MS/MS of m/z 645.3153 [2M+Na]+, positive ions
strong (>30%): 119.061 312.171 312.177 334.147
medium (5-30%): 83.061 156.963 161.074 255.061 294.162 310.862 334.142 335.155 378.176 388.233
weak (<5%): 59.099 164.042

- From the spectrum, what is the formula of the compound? C18H21N3O2
- Which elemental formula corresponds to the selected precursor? C36H42N6NaO4+
- Can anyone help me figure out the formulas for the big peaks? 294.162 C18H20N3O+; 119.061 C7H7N2+
- Molecular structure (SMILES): CC(CC)Oc1ccc(NC(=O)c2ccnc(C3CC3)n2)cc1
- Instrument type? Bruker timsTOF Pro 2
- Collision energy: 60 eV
- CCS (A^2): 264.4
